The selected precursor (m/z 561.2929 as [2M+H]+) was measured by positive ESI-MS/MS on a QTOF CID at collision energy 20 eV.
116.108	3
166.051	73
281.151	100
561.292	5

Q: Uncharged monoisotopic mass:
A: 280.1423
Q: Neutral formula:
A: C14H20N2O4
Q: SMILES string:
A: C1CN(C(=O)Cn2c(C)cc(O)cc2=O)CC(C)CO1
